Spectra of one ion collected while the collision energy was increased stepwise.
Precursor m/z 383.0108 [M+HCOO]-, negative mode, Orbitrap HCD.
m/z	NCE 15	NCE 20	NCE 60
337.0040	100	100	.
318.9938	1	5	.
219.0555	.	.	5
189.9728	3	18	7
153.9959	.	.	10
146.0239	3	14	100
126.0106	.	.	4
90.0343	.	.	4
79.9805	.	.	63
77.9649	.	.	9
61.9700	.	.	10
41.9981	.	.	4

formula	C14H11ClN2O4S
class	Isoindoles and derivatives / Isoindolines
name	chlorthalidone
smiles	C1(O)(c2ccc(Cl)c(S(N)(=O)=O)c2)NC(=O)c2ccccc21
